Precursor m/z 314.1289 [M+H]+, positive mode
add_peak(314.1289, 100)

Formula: C20H15N3O
Instrument: Orbitrap ID-X
Collision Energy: 20% (normalized)
